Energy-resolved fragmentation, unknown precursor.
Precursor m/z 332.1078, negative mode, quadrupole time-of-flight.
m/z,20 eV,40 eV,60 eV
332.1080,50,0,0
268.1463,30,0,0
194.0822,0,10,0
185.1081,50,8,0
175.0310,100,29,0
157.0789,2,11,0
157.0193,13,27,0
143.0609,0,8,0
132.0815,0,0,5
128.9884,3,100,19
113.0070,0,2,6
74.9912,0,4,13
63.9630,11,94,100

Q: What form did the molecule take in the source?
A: [M-H]-
Q: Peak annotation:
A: 157.0193 C6H7NO2S-; 128.9884 C4H3NO2S-; 74.9912 C2H3OS-; 63.9630 O2S-
Q: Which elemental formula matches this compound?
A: C16H19N3O3S
Q: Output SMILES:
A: CC(C(=O)NC1CC1)S(=O)(=O)Cc1ccc(-n2cccn2)cc1
